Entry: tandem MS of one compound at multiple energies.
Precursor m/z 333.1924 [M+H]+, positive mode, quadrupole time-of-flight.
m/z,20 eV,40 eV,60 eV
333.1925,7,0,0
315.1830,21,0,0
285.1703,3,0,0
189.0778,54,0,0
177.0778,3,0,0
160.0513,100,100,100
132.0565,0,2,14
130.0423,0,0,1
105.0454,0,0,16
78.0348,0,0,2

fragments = 315.1830 C17H23N4O2+; 189.0778 C9H9N4O+; 160.0513 C8H6N3O+; 132.0565 C7H6N3+
formula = C17H24N4O3
name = N-[2-(4-hydroxyoxan-4-yl)-2-methylpropyl]-5-methylpyrazolo[1,5-a]pyrimidine-3-carboxamide
smiles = Cc1ccn2ncc(C(=O)NCC(C)(C)C3(O)CCOCC3)c2n1
